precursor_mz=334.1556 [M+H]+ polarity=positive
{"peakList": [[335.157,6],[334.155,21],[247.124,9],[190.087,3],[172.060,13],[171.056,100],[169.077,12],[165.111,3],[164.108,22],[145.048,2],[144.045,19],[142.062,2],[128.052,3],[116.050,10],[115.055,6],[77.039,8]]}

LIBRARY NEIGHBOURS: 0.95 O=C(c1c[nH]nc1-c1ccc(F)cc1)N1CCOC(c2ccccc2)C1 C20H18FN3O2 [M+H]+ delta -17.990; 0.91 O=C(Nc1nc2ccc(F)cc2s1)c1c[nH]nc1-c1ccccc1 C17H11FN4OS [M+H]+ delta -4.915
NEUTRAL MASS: 333.1477
FORMULA: C20H19N3O2
FRAGMENTS: 171.056 C10H7N2O+; 164.108 C10H14NO+; 144.045 C9H6NO+; 116.050 C8H6N+; 77.039 C6H5+
GROUPS: amide, benzene ring, morpholine, pyrazole
NAME: 2-phenyl-4-(3-phenyl-1H-pyrazole-4-carbonyl)morpholine
SMILES: O=C(c1c[nH]nc1-c1ccccc1)N1CCOC(c2ccccc2)C1
INSTRUMENT: Bruker timsTOF Pro 2
COLLISION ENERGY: stepped 20/40/60 eV
CCS: 179.9
